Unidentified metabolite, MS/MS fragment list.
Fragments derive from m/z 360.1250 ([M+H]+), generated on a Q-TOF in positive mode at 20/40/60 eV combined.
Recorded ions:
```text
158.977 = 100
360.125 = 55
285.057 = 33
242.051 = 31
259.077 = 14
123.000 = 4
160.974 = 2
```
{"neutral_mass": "359.1167", "precursor_ion": "C16H24Cl2N3O2+", "fragments": "285.057 C13H15Cl2N2O+, 259.077 C12H17Cl2N2+, 242.051 C12H14Cl2N+, 158.977 C7H5Cl2+, 123.000 C7H4Cl+", "formula": "C16H23Cl2N3O2", "rdbe": "6", "groups": "alcohol; tertiary amine; urea; benzene ring; piperidine; aryl chloride", "smiles": "OCC(C)NC(=O)NC1CCN(Cc2ccc(Cl)c(Cl)c2)CC1", "name": "1-{1-[(3,4-dichlorophenyl)methyl]piperidin-4-yl}-3-(1-hydroxypropan-2-yl)urea"}
